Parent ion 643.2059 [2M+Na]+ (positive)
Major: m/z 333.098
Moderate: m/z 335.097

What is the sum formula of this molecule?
C15H19ClN2O3
Instrument:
Bruker timsTOF Pro 2
Collision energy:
20 eV
CCS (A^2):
249.3
